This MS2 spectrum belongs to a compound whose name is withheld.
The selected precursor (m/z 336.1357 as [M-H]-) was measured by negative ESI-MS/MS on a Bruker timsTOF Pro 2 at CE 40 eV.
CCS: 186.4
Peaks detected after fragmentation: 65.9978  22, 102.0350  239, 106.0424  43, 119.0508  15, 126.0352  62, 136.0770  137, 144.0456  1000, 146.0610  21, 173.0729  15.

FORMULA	C19H19N3O3
SMILES	C(=O)(NCCc1ccc(O)cc1)NCc1cc(-c2ccccc2)on1
